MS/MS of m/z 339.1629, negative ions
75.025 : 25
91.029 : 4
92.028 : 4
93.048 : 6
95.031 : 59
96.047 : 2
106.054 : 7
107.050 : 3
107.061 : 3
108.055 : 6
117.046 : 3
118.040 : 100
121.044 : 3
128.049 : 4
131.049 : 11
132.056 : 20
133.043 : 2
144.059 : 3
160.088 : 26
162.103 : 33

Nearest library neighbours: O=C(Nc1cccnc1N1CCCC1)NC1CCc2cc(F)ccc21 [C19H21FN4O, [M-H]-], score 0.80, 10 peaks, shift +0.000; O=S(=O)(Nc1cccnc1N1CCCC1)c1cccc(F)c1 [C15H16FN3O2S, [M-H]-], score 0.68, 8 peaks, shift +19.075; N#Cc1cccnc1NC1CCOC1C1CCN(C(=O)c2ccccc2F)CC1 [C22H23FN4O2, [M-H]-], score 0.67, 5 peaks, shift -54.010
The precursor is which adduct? [M-H]-
Formulas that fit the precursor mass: C13H29ClN4O2S (+0.6 ppm), C19H21FN4O (+0.7 ppm), C16H30F2OS2 (-1.3 ppm), C13H23F3N4O3 (-6.0 ppm), C20H30Cl2 (-6.7 ppm); 43 CHNOPSFCl formulas within 10 ppm
Suggest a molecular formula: C19H21FN4O
Can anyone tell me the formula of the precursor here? C19H20FN4O-
Compound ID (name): 3-[(1R,2S)-2-(3-fluorophenyl)cyclopropyl]-1-[2-(pyrrolidin-1-yl)pyridin-3-yl]urea
SMILES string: O=C(Nc1cccnc1N1CCCC1)NC1CC1c1cccc(F)c1
Which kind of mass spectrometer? Bruker timsTOF Pro 2
Collision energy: 60 eV
Collision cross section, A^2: 199.2
